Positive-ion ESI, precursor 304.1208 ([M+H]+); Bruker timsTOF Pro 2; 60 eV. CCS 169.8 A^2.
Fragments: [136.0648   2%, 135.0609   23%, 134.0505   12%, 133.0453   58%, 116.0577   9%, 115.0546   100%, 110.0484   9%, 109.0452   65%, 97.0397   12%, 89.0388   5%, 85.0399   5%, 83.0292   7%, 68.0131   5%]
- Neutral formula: C14H14FN5O2
- Assigned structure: NC(=O)Cn1cc(C(=O)N2CCC2c2ccccc2F)nn1
